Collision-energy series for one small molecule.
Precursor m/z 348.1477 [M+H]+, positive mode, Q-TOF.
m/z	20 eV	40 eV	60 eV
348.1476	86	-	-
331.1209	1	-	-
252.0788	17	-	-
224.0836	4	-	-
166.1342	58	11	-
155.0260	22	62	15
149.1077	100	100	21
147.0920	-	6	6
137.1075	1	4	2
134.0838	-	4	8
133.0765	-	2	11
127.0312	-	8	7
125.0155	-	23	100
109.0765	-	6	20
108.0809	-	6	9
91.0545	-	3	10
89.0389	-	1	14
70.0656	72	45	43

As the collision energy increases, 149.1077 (C9H13N2+) gives way to 125.0155 (C7H6Cl+) as the dominant ion.
- Major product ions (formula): 252.0788 C13H15ClNO2+, 166.1342 C9H16N3+, 155.0260 C8H8ClO+, 149.1077 C9H13N2+, 133.0765 C8H9N2+, 125.0155 C7H6Cl+, 109.0765 C6H9N2+, 91.0545 C7H7+
- Proposed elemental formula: C18H22ClN3O2
- Give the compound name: 2-(2-chloro-6-methoxyphenyl)-1-[2-(1,5-dimethyl-1H-pyrazol-4-yl)pyrrolidin-1-yl]ethan-1-one
- Annotation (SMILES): COc1cccc(Cl)c1CC(=O)N1CCCC1c1cnn(C)c1C
